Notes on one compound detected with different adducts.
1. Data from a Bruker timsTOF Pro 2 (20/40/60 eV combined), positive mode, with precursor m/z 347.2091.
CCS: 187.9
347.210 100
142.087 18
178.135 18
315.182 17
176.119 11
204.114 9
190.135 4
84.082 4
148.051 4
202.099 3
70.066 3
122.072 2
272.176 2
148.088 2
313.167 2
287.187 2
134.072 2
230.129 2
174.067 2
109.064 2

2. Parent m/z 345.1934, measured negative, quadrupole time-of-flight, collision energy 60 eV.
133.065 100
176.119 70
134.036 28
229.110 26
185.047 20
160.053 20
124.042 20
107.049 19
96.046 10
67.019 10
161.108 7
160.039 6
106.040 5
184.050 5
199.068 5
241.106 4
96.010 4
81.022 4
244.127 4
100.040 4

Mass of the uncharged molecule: 346.2018 from 347.2091 as [M+H]+, 346.2007 from 345.1934 as [M-H]-.
Elemental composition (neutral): C18H26N4O3
Annotate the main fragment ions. from the [M-H]- precursor, 229.110 C12H13N4O-; 185.047 C9H5N4O-; 176.119 C10H14N3-; 160.053 C8H6N3O-; 134.036 C6H4N3O-
Compound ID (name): methyl 3-{[6-(piperidin-1-yl)pyridin-3-yl]carbamoyl}piperidine-1-carboxylate
Structure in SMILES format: COC(=O)N1CCCC(C(=O)Nc2ccc(N3CCCCC3)nc2)C1
